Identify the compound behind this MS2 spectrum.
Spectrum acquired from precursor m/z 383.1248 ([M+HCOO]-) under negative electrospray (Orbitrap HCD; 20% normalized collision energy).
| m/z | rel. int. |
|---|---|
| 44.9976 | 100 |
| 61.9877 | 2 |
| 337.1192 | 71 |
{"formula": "C19H18N2O4", "smiles": "COc1cc(OC)cc(C(=O)NCc2cncc(-c3ccco3)c2)c1"}
